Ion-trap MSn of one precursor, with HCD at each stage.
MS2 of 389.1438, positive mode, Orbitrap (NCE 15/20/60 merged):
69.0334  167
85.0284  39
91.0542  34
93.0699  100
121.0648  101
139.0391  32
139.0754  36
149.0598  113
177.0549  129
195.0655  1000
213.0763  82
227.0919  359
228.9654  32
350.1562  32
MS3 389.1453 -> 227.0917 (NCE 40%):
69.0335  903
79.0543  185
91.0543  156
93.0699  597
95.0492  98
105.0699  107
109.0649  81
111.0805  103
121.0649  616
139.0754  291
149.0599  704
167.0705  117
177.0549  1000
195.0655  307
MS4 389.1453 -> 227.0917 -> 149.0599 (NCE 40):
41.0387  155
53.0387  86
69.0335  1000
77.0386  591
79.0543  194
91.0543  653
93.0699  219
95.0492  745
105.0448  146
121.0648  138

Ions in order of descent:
C17H25O10+ -(C6H10O5)-> C11H15O5+ -(C2H6O3)-> C9H9O2+
Q: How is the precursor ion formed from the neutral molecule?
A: [M+H]+
Q: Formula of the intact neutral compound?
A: C17H24O10
Q: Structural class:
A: Prenol lipids / Terpene glycosides
Q: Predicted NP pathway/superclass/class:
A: Terpenoids / Monoterpenoids / Iridoids monoterpenoids
Q: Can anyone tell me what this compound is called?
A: Verbenalin
Q: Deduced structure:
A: COC(=O)C1=COC(OC2OC(CO)C(O)C(O)C2O)C2C(C)CC(=O)C12
